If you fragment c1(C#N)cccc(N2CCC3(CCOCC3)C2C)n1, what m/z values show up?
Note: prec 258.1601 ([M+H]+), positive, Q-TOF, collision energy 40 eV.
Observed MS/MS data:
95.086 = 2, 103.030 = 16, 105.045 = 7, 132.056 = 100
